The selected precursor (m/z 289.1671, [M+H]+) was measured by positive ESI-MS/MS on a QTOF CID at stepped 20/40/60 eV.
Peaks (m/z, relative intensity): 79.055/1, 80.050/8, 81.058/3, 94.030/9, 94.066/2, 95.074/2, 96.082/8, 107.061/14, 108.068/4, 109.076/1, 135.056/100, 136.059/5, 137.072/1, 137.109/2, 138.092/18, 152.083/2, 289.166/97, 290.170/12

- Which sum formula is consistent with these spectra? C15H20N4O2
- What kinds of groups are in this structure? amide; pyrimidine
- Identify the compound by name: N-[1-(3,5-dimethyl-1,2-oxazol-4-yl)propan-2-yl]-2,4-dimethylpyrimidine-5-carboxamide
- Any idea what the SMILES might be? Cc1ncc(C(=O)NC(C)Cc2c(C)noc2C)c(C)n1
